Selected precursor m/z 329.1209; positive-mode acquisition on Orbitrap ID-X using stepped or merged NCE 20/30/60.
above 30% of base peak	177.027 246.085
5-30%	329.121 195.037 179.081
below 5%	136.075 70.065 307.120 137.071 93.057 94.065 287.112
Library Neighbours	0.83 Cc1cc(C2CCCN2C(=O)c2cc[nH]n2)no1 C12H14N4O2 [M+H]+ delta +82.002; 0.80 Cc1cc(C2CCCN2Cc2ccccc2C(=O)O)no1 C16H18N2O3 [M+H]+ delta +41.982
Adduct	[M+H]+
Formula	C14H15F3N4O2
Fragments	246.085 C10H11F3N3O+; 179.081 C9H11N2O2+; 177.027 C6H4F3N2O+; 136.075 C8H10NO+; 70.065 C4H8N+
Diagnostic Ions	70.065 = pyrrolinium (proline/pyrrolidine immonium)
Smiles	Cc1cc(C2CCCN2C(=O)c2cc(C(F)(F)F)nn2C)no1
Name	5-METHYL-3-{1-[1-METHYL-3-(TRIFLUOROMETHYL)-1H-PYRAZOLE-5-CARBONYL]PYRROLIDIN-2-YL}-1,2-OXAZOLE
